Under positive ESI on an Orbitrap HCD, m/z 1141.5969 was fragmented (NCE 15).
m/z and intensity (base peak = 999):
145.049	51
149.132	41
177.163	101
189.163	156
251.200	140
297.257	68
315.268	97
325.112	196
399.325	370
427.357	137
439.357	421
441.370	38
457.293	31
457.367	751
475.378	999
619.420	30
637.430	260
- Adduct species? [M+H]+
- Write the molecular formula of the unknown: C54H92O25
- Predicted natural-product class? Terpenoids; Triterpenoids; Oleanane triterpenoids
- Proposed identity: Hosenkoside K
- Structure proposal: CC(COC1OC(CO)C(O)C(O)C1O)C1CCC2(CCC3(C)C(CCC4C5(C)CCC(OC6OC(CO)C(O)C(O)C6OC6OC(CO)C(O)C(O)C6O)C(C)(COC6OC(CO)C(O)C(O)C6O)C5CCC43C)C2O)CO1
- Organism(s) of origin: Impatiens balsamina
